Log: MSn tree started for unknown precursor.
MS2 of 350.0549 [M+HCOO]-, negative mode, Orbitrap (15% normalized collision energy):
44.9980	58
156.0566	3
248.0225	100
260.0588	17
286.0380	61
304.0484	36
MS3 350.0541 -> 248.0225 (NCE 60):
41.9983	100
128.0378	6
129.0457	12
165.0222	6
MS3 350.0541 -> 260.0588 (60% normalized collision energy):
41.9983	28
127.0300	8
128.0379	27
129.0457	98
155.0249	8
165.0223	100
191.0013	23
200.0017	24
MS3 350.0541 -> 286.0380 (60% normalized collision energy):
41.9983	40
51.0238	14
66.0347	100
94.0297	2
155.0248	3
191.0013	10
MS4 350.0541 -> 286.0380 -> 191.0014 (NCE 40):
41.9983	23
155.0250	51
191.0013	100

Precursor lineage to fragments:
C15H13ClN3O5- -(C4H6O3)-> C11H7ClN3O2-
C15H13ClN3O5- -(C2H2O4)-> C13H11ClN3O-
C15H13ClN3O5- -(CH4O3)-> C14H9ClN3O2- -(C5H5NO)-> C9H4ClN2O-
Which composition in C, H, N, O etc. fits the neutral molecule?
C14H12ClN3O3
Which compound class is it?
Azolidines / Imidazolidines
2D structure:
Cc1c(N2C(=O)C3C(O)CCN3C2=O)ccc(C#N)c1Cl
